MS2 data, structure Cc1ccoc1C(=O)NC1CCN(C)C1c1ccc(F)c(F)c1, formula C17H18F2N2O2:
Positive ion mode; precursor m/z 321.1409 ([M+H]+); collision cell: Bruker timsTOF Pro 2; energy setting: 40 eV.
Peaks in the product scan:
strong (>30%): 109.0289 [C6H5O2+] 196.0939 [C11H12F2N+]
medium (5-30%): 127.0360 [C7H5F2+] 133.0450 [C9H6F+] 153.0507 [C9H7F2+] 165.0515 [C10H7F2+] 167.0637 181.0698 [C10H9F2N+] 182.0772 [C10H10F2N+] 194.0783 [C11H10F2N+]
weak (<5%): 145.0450 [C10H6F+] 179.0541 [C10H7F2N+] 180.0614 [C10H8F2N+]
